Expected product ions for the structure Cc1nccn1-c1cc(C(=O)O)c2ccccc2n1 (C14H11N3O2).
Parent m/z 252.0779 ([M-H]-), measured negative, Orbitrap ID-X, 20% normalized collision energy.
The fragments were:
# m/e|Abund
81.0453|10
144.0451|22
208.0875|100
252.0772|3
